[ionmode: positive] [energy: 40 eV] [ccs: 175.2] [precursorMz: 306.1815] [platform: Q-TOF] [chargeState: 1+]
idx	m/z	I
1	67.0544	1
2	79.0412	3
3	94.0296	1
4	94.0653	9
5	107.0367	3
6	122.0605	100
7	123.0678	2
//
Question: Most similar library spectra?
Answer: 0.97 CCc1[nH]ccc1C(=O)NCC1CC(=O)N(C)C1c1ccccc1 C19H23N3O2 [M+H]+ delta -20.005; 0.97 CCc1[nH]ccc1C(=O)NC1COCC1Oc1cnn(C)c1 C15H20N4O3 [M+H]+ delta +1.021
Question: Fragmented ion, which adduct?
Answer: [M+H]+
Question: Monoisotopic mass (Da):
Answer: 305.1739
Question: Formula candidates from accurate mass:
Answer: C16H23N3O3 (+0.9 ppm), C14H28NO4P (-4.5 ppm), C11H23F4N3O2 (+5.2 ppm); 15 CHNOPSFCl formulas within 10 ppm
Question: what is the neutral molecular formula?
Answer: C16H23N3O3
Question: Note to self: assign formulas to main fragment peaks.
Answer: 122.0605 C7H8NO+; 107.0367 C6H5NO+; 94.0653 C6H8N+
Question: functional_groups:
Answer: amide; lactam
Question: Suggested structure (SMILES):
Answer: CCc1[nH]ccc1C(=O)NC1CCC(=O)NC1C1CCCO1
